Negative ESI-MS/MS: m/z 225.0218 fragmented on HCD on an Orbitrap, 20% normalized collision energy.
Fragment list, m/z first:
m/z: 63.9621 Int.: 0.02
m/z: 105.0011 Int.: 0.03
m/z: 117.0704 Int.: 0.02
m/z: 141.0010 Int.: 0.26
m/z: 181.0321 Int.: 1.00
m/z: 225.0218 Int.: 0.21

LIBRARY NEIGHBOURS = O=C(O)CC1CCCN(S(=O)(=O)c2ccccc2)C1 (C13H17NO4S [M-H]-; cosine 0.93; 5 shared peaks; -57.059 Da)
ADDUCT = [M-H]-
FORMULA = C10H10O4S
FRAGMENTS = 181.0321 C9H9O2S-, 141.0010 C6H5O2S-, 105.0011 C3H5O2S-
SMILES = O=C(O)c1ccc(S(=O)(=O)C2CC2)cc1
